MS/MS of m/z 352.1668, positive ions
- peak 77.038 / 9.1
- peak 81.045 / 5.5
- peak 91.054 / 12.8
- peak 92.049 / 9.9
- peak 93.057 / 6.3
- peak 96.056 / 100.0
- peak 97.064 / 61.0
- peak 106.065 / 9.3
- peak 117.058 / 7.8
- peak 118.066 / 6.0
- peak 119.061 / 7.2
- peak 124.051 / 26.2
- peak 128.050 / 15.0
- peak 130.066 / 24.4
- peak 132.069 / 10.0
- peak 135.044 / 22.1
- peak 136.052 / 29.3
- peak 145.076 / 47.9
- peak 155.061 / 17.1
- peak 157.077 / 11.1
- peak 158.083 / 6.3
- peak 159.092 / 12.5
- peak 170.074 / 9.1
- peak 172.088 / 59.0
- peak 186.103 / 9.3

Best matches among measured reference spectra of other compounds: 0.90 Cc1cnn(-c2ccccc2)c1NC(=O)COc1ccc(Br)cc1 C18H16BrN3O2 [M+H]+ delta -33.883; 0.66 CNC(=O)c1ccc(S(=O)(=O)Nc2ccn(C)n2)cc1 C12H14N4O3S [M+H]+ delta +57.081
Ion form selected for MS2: [M+H]+
Candidate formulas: C13H21N9OS (+1.6 ppm), C12H23ClFN7O2 (+2.7 ppm), C20H21N3O3 (+3.5 ppm), C15H27F2N3S2 (-5.5 ppm); 50 CHNOPSFCl formulas within 10 ppm
Deduce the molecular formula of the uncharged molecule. C20H21N3O3
Main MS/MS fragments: 172.088 C10H10N3+, 145.076 C9H9N2+, 136.052 C6H6N3O+, 97.064 C6H9O+, 96.056 C4H6N3+
Best-matching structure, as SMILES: COc1cc(C)ccc1OCC(=O)Nc1c(C)cnn1-c1ccccc1
Identified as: 2-(2-methoxy-4-methylphenoxy)-N-(4-methyl-1-phenyl-1H-pyrazol-5-yl)acetamide
Instrument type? Bruker timsTOF Pro 2
Energy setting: 60 eV
CCS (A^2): 182.4
